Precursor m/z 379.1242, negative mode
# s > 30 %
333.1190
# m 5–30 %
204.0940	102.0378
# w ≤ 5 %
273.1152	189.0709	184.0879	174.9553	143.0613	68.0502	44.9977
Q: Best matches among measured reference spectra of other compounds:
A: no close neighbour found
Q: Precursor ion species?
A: [M+HCOO]-
Q: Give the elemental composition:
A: C16H19FN4OS
Q: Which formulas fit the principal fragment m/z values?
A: 333.1190 C16H18FN4OS-; 204.0940 C11H11FN3-; 102.0378 C4H8NS-
Q: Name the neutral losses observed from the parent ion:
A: CH2O2 (formic acid from the adduct) to 333.1190
Q: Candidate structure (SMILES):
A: Cc1cc(C)n(-c2ccc(NC(=O)N3CCSCC3)cc2F)n1
Q: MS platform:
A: Orbitrap ID-X
Q: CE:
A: NCE 15/20/60 merged
